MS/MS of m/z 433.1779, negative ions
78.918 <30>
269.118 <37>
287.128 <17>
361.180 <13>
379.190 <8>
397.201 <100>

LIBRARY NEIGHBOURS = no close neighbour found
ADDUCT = [M+Cl]-
NEUTRAL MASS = 398.2093
CANDIDATE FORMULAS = C24H30O5 (-2.1 ppm), C20H26F4N4 (-2.2 ppm), C14H32Cl2N8O (+2.2 ppm), C15H32F2N6S2 (-3.3 ppm), C11H28FN10O3P (+4.4 ppm); 40 CHNOPSFCl formulas within 5 ppm
FORMULA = C24H30O5
FRAGMENTS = 397.201 C24H29O5-, 379.190 C24H27O4-, 361.180 C24H25O3-, 287.128 C17H19O4-, 269.118 C17H17O3-
CLASS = Lipids and lipid-like molecules > Fatty Acyls > Fatty alcohols
SMILES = CC#CCC(C)C(O)C=CC1C(O)CC2Oc3c(CCCC(=O)O)cccc3C21
NAME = beraprost
INSTRUMENT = Orbitrap ID-X, MSn scans merged into one pseudo-MS2
COLLISION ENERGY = merged NCE 15/20/40/60
